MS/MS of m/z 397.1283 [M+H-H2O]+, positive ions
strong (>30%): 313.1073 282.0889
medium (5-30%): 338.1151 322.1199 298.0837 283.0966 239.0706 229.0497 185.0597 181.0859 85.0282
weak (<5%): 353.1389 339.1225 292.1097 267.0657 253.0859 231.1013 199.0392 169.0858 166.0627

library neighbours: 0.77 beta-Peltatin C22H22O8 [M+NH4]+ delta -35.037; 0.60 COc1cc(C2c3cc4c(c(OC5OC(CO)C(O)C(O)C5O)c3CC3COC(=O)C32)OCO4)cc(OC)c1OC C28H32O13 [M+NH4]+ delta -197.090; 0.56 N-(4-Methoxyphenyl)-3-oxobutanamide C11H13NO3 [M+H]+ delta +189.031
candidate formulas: C22H22O8 (+0.3 ppm), C25H25Cl2F (-0.4 ppm), C13H19ClF4N8O (+2.3 ppm), C14H26F4O7S (-4.7 ppm); 99 CHNOPSFCl formulas within 5 ppm
formula: C22H22O8
fragments: 313.1073 C18H17O5+, 298.0837 C17H14O5+, 282.0889 C17H14O4+, 229.0497 C13H9O4+, 181.0859 C10H13O3+
np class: Shikimates and Phenylpropanoids > Lignans
smiles: COc1cc(C2c3cc4c(cc3C(O)C3COC(=O)C23)OCO4)cc(OC)c1OC
instrument: Orbitrap ID-X
collision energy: NCE 30
